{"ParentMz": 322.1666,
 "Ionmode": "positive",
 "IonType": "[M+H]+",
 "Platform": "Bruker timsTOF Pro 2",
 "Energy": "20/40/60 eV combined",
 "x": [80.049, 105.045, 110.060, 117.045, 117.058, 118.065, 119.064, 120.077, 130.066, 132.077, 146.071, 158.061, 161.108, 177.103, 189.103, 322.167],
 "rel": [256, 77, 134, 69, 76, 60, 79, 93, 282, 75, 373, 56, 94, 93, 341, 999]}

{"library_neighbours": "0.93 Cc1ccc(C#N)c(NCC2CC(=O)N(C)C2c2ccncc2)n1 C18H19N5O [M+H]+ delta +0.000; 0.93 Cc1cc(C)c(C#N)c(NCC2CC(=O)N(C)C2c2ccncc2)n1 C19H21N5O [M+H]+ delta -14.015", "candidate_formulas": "C12H24ClF4N3 (-0.5 ppm), C15H28FNOS2 (-1.0 ppm), C18H19N5O (+1.1 ppm), C18H27NS2 (+2.6 ppm), C16H24N3O2P (-4.0 ppm); 27 CHNOPSFCl formulas within 10 ppm", "formula": "C18H19N5O", "fragments": "189.103 C11H13N2O+; 146.071 C8H8N3+; 130.066 C9H8N+; 110.060 C6H8NO+; 80.049 C5H6N+", "smiles": "Cc1ccnc(NCC2CC(=O)N(C)C2c2ccncc2)c1C#N", "name": "4-methyl-2-({[(2R,3S)-1-methyl-5-oxo-2-(pyridin-4-yl)pyrrolidin-3-yl]methyl}amino)pyridine-3-carbonitrile"}
